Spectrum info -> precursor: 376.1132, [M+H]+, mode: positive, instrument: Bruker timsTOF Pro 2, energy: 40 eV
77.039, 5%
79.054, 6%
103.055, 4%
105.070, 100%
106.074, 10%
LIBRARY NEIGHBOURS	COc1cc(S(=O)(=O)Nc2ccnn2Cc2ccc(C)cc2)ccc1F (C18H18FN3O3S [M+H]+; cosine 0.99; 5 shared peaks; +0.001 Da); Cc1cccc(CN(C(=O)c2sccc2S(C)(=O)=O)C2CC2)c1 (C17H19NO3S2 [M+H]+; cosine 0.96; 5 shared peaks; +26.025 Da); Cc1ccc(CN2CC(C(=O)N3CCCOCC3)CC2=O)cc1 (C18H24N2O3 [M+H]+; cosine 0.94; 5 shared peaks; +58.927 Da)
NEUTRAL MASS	375.1053
CANDIDATE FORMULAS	C18H18FN3O3S (+1.7 ppm), C15H16F3N3O5 (+4.6 ppm), C11H19F2N3O9 (-8.0 ppm), C15H14FN7O4 (-8.5 ppm), C17H17F4NO4 (-9.2 ppm); 121 CHNOPSFCl formulas within 10 ppm
FORMULA	C18H18FN3O3S
PRECURSOR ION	C18H19FN3O3S+
SMILES	c1c(S(=O)(=O)Nc2ccnn2Cc2cccc(C)c2)ccc(F)c1OC
